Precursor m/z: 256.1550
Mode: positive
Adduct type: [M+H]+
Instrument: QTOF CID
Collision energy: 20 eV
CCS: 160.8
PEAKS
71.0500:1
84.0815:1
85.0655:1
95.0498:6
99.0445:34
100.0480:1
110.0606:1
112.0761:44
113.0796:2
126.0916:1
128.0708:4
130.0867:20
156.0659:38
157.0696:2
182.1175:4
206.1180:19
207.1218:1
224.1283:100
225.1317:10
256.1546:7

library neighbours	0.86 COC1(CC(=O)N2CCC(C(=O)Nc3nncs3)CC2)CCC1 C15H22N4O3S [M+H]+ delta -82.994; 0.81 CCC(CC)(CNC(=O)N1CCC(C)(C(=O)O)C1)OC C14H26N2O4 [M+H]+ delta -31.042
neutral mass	255.1471
candidate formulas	C13H21NO4 (+2.6 ppm), C7H22N5O3P (+6.7 ppm), C11H18FN5O (-7.1 ppm); 9 CHNOPSFCl formulas within 10 ppm
formula	C13H21NO4
precursor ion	C13H22NO4+
groups	carboxylic acid; amide; methoxy
name	(1s,3s)-3-[2-(1-methoxycyclobutyl)-N-methylacetamido]cyclobutane-1-carboxylic acid
smiles	COC1(CC(=O)N(C)C2CC(C(=O)O)C2)CCC1
